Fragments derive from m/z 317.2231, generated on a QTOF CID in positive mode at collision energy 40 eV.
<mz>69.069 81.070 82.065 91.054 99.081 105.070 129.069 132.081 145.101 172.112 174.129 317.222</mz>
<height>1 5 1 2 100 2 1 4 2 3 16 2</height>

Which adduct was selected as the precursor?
[M+H]+
Predicted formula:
C19H28N2O2
Give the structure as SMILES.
CC1(C(=O)N2CCC(CN)(c3ccccc3)CC2)CCCOC1
